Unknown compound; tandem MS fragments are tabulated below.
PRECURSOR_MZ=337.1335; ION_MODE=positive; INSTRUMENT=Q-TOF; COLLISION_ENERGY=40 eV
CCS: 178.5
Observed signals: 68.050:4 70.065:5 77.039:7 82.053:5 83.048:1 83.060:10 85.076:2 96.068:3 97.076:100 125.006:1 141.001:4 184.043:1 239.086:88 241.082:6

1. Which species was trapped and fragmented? [M+H]+
2. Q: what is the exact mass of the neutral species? 336.1256
3. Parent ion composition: C15H21N4O3S+
4. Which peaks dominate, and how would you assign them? 239.086 C11H15N2O2S+; 97.076 C5H9N2+; 83.060 C4H7N2+; 82.053 C4H6N2+; 77.039 C6H5+
5. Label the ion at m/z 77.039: C6H5+
6. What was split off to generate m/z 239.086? C4H6N2O
7. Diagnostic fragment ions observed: 77.039 = phenyl
8. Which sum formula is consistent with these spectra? C15H20N4O3S
9. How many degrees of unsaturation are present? 8
10. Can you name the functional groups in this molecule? tertiary amine, sulfonamide, benzene ring, piperazine
11. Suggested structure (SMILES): CCc1nc(CN2CCN(S(=O)(=O)c3ccccc3)CC2)no1
12. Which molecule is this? 1-(benzenesulfonyl)-4-[(5-ethyl-1,2,4-oxadiazol-3-yl)methyl]piperazine
